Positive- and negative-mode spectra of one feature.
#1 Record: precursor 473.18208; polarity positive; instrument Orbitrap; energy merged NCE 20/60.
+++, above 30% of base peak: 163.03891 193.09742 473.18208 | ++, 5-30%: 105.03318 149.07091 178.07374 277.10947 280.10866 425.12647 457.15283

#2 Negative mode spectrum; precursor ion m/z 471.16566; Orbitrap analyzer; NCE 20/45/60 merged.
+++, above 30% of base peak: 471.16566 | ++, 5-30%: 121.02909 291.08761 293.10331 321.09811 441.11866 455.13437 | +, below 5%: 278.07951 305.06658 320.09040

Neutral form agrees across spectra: 472.1748 from 473.18208 as [M+H]+, 472.1729 from 471.16566 as [M-H]-.
Question: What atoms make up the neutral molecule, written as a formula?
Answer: C26H24N4O5
Question: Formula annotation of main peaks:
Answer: from the [M-H]- precursor, 455.13437 C25H19N4O5-; 441.11866 C24H17N4O5-; 293.10331 C16H13N4O2-; 291.08761 C16H11N4O2-; 121.02909 C7H5O2-
Question: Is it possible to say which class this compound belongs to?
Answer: Anilides
Question: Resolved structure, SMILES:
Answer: CNc1nc(-c2cccc(NC(=O)c3ccc(C(=O)OC)cc3)c2)c2cc(OC)c(OC)cc2n1
Question: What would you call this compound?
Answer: Lotamilast
